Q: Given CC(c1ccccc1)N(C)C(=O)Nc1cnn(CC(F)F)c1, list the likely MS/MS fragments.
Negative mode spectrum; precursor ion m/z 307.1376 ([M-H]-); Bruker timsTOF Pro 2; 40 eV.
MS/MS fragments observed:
+, 0-5%: 132.019 145.022
++, 5-30%: 77.041 81.035 125.016 146.054
+++, 30-100%: 108.021
Collision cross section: 177.3
